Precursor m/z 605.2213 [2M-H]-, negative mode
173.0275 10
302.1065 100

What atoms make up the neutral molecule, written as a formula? C13H21NO5S
Identify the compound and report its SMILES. O=C(O)CC1CCCN1C(=O)CS(=O)(=O)C1CCCC1
MS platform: Bruker timsTOF Pro 2
CE: 20 eV
Collision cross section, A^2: 234.6
